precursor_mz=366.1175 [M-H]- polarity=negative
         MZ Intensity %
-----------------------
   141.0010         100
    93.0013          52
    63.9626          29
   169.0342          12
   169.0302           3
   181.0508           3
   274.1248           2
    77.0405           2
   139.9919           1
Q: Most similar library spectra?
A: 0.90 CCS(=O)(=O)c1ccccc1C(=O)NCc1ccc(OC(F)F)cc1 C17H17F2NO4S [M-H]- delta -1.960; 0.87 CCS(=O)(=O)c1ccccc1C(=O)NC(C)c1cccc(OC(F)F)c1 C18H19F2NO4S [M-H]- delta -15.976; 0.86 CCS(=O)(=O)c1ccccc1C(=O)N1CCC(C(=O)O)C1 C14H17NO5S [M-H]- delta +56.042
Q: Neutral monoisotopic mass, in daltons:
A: 367.1242
Q: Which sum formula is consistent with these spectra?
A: C21H21NO3S
Q: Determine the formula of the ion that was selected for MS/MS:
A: C21H20NO3S-
Q: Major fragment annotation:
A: 169.0342 C8H9O2S-; 141.0010 C6H5O2S-; 93.0013 C2H5O2S-; 63.9626 O2S-
Q: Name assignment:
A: 2-(ethanesulfonyl)-N-[1-(naphthalen-1-yl)ethyl]benzamide
Q: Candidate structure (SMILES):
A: CCS(=O)(=O)c1ccccc1C(=O)NC(C)c1cccc2ccccc12
Q: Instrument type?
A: Bruker timsTOF Pro 2
Q: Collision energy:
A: 40 eV
Q: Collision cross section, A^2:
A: 187.6
